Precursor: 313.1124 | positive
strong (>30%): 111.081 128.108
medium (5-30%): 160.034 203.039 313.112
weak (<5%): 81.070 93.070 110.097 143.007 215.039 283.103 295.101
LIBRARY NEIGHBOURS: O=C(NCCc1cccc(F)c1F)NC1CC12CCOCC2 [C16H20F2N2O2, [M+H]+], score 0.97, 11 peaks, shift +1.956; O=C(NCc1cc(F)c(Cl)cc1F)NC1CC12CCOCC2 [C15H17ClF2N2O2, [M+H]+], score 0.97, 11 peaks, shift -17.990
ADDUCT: [M+H]+
FORMULA: C15H18ClFN2O2
GROUPS: urea; benzene ring; aryl fluoride; aryl chloride
SMILES: O=C(NCc1c(F)cccc1Cl)NC1CC12CCOCC2
INSTRUMENT: Bruker timsTOF Pro 2
COLLISION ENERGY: 20 eV
